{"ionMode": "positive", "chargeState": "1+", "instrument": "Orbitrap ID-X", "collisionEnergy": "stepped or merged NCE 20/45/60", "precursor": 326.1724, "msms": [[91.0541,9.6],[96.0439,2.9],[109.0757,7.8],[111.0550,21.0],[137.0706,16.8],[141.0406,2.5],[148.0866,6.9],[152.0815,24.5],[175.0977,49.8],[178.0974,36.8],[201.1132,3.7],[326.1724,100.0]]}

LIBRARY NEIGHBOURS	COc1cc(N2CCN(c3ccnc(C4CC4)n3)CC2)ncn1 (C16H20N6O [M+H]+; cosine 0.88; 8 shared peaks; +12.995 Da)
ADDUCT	[M+H]+
NEUTRAL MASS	325.1651
CANDIDATE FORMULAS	C16H19N7O (0.0 ppm), C12H24FN3O6 (+0.6 ppm), C18H22F3NO (-0.7 ppm), C13H28FN3OS2 (-2.0 ppm), C15H23N3O5 (+4.2 ppm); 17 CHNOPSFCl formulas within 5 ppm
FORMULA	C16H19N7O
PRECURSOR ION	C16H20N7O+
SMILES	COc1cc(N2CCN(c3ncnc4cc(C)[nH]c34)CC2)ncn1
